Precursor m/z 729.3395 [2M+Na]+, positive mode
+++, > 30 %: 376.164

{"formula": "C20H23N3O3", "fragments": "376.164 C20H23N3NaO3+", "instrument": "Bruker timsTOF Pro 2", "collision_energy": "20/40/60 eV combined", "ccs": "267.8"}
